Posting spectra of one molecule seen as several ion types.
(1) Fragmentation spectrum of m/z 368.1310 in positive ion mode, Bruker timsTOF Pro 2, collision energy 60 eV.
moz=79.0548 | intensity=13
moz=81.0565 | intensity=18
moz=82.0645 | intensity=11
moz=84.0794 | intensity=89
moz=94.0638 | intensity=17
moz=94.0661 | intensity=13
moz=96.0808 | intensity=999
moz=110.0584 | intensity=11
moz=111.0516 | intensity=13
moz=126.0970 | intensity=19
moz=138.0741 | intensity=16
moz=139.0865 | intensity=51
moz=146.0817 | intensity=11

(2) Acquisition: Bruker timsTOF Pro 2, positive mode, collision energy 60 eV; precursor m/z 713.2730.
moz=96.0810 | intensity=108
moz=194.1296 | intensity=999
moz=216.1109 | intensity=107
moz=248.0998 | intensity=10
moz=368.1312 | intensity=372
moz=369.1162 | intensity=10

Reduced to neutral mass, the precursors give 345.1418 from 368.1310 as [M+Na]+, 345.1419 from 713.2730 as [2M+Na]+.
{"formula": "C14H18F3N5O2", "fragments": "from the [M+Na]+ precursor, 139.0865 C7H11N2O+; 96.0808 C6H10N+; 84.0794 C5H10N+", "smiles": "CCc1nnc(CN2CCCCC2c2nnc(CC(F)(F)F)o2)o1"}
